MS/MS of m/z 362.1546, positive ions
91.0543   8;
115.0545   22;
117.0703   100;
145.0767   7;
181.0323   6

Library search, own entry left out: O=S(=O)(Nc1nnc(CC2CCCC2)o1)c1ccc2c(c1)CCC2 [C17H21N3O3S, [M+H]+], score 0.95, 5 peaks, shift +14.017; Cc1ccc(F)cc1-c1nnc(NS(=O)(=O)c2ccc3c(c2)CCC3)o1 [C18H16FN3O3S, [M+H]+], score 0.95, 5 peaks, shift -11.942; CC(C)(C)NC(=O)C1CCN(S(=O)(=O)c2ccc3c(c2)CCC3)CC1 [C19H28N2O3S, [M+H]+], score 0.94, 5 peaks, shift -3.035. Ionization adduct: [M+H]+. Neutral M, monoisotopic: 361.1460. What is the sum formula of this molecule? C18H23N3O3S. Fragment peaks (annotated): 181.0323 C9H9O2S+; 145.0767 C9H9N2+; 117.0703 C9H9+; 115.0545 C9H7+; 91.0543 C7H7+. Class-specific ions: 91.0543 = benzyl/tropylium. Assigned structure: O=S(=O)(Nc1nnc(CC2CCCCC2)o1)c1ccc2c(c1)CCC2. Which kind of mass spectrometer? Bruker timsTOF Pro 2. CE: 40 eV. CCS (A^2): 193.5.
